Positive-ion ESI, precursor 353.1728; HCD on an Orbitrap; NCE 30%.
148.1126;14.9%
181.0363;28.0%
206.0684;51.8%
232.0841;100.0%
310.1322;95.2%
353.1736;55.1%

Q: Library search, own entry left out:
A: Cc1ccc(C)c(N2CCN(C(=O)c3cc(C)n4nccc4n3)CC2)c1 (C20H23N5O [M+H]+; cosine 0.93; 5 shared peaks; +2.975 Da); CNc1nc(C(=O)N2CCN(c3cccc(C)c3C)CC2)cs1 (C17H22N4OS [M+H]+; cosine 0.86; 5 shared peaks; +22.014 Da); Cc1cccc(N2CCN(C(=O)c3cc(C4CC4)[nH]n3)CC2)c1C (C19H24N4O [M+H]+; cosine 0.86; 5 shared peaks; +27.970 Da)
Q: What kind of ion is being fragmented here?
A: [M+H]+
Q: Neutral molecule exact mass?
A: 352.1648
Q: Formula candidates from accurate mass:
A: C18H20N6O2 (+2.1 ppm), C17H25ClN4O2 (-3.1 ppm), C10H24N8O4S (+4.0 ppm); 30 CHNOPSFCl formulas within 5 ppm
Q: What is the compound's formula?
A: C18H20N6O2
Q: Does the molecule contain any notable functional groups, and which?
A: amide; aniline nitrogen; benzene ring; piperazine; pyrazole; pyrimidine
Q: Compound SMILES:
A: Cc1cccc(N2CCN(C(=O)c3[nH]nc4c(=O)[nH]cnc34)CC2)c1C
